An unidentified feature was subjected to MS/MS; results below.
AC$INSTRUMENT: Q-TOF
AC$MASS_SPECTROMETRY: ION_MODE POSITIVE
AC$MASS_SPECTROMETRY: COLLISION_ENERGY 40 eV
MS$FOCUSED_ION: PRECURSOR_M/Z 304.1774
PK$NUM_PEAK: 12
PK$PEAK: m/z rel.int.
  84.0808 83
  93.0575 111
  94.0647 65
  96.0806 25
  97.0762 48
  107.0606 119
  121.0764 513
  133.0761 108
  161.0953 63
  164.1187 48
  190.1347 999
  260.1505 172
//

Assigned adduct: [M+H]+. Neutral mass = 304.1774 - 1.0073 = 303.1701 Da.
Against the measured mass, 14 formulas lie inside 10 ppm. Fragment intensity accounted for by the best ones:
C15H21N5O2 +2.0 ppm, 100%
C10H22ClN9 +4.8 ppm, 93%
C10H19F2N9 -10.0 ppm, 93%
Going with C15H21N5O2 here - most fragments fit it, +2.0 ppm off, RDBE 8.
Product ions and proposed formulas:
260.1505 C13H18N5O+, loss of C2H4O
190.1347 C11H16N3+, loss of C4H6N2O2
164.1187 C9H14N3+, loss of C6H8N2O2
133.0761 C8H9N2+, loss of C7H13N3O2
121.0764 C7H9N2+, loss of C8H13N3O2
107.0606 C6H7N2+, loss of C9H15N3O2
94.0647 C6H8N+, loss of C9H14N4O2
93.0575 C6H7N+, loss of C9H15N4O2
84.0808 C5H10N+, loss of C10H12N4O2
Structural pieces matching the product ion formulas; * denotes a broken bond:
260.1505 *c1noc(C(C)N2CCN(c3ccncc3)CC2)n1
190.1347 *C(C)N1CCN(c2ccncc2)CC1
164.1187 *N1CCN(c2ccncc2)CC1
The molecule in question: 1-{1-[3-(methoxymethyl)-1,2,4-oxadiazol-5-yl]ethyl}-4-(pyridin-4-yl)piperazine (C15H21N5O2), SMILES COCc1noc(C(C)N2CCN(c3ccncc3)CC2)n1.
